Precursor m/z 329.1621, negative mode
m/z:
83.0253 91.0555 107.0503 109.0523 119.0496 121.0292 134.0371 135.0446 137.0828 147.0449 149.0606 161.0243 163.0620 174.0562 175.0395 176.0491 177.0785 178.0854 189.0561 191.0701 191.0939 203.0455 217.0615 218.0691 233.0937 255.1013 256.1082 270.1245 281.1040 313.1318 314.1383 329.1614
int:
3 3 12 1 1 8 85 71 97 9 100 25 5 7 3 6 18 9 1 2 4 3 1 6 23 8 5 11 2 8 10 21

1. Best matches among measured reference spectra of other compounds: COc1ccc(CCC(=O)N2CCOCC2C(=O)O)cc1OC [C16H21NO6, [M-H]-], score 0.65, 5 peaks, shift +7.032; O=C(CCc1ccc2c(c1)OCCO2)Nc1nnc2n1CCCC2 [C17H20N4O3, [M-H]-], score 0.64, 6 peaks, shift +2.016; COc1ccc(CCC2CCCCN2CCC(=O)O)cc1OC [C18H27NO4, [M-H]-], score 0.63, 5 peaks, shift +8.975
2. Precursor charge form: [M-H]-
3. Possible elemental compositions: C17H22N4O3 (+0.6 ppm), C13H26F3N2O2P (+3.0 ppm), C10H27N4O6P (+7.7 ppm), C17H27FO3S (+8.7 ppm); 40 CHNOPSFCl formulas within 10 ppm
4. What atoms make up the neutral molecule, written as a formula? C17H22N4O3
5. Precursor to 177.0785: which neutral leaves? C9H12O2
6. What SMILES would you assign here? COc1ccc(CCC(=O)Nc2nnc3n2CCCC3)cc1OC
7. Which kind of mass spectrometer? Bruker timsTOF Pro 2
8. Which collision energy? 40 eV
9. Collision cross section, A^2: 184.2
